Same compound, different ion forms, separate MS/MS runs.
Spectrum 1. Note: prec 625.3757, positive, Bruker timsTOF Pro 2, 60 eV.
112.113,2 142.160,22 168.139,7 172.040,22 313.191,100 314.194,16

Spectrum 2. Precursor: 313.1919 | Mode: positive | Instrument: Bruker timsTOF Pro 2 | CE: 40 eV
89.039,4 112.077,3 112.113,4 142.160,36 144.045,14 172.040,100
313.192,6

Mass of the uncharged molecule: 312.1842 from 625.3757 as [2M+H]+, 312.1846 from 313.1919 as [M+H]+.
What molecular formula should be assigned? C19H24N2O2
Annotate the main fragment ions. from the [2M+H]+ precursor, 313.191 C19H25N2O2+, 172.040 C10H6NO2+, 168.139 C10H18NO+, 142.160 C9H20N+
Predicted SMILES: N1(C(=O)c2c[nH]c(=O)c3ccccc23)CCC(CC)(CC)CC1
